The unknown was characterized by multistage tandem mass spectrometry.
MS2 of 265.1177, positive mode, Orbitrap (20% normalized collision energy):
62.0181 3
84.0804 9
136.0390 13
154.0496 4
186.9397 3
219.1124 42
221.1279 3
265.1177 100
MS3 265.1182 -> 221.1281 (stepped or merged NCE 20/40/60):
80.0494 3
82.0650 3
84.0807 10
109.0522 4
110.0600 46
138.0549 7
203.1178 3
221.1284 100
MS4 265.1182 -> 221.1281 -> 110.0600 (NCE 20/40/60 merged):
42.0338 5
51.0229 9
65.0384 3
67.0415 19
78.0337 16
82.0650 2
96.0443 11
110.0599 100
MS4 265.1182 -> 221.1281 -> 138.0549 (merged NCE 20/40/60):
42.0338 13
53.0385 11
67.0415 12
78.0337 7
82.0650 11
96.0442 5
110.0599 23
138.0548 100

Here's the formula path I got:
C13H17N2O4+ -(CO2)-> C12H17N2O2+ -(C6H9NO)-> C6H8NO+
C13H17N2O4+ -(CO2)-> C12H17N2O2+ -(C5H9N)-> C7H8NO2+
ADDUCT: [M+H]+
FORMULA: C13H16N2O4
SMILES: Cn1ccc(C(=O)N2CCCCC2C(=O)O)cc1=O
